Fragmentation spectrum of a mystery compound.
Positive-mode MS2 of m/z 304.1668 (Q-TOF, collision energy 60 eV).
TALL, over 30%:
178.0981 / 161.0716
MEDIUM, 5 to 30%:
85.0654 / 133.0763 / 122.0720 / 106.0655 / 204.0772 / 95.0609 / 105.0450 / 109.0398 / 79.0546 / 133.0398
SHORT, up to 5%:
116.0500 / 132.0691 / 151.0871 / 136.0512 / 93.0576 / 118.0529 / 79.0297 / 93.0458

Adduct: [M+H]+
Neutral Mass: 303.1583
Formula: C16H21N3O3
Rdbe: 8
Groups: amide, lactam, pyridine
Smiles: O=C(CC1CCCCO1)Nc1ccc(N2CCCC2=O)cn1
